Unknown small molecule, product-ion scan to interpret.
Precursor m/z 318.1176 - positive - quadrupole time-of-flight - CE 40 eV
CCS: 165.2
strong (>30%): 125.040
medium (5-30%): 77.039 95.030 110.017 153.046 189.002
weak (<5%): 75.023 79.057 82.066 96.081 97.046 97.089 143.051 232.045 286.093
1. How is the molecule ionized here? [M+H]+
2. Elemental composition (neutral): C14H20FNO4S
3. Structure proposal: N1(S(=O)(=O)c2ccc(F)c(OC)c2)CCCC(OC)CC1
4. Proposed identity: 1-(4-fluoro-3-methoxybenzenesulfonyl)-4-methoxyazepane
